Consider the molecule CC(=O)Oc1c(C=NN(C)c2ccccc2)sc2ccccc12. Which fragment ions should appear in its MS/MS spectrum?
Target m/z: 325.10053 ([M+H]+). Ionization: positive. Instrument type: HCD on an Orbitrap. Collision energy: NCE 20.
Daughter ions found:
107.07278 (100) "C7H9N+"
266.06348 (44) "C16H12NOS+"
283.09000 (38) "C16H15N2OS+"
133.07587 (32) "C8H9N2+"
307.09015 (15) "C18H15N2OS+"
177.02434 (10) "C9H7NOS+"
178.03212 (9) "C9H8NOS+"
106.06497 (9) "C7H8N+"
